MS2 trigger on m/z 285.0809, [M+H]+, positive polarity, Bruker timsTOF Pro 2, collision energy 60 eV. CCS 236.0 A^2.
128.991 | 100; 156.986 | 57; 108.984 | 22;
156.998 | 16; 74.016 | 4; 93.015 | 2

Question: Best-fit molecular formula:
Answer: C13H14ClFN2O2
Question: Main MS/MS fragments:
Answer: 156.986 C7H3ClFO+; 128.991 C6H3ClF+; 108.984 C6H2Cl+
Question: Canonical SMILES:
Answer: NC(=O)C1CCN(C(=O)c2ccc(Cl)cc2F)CC1
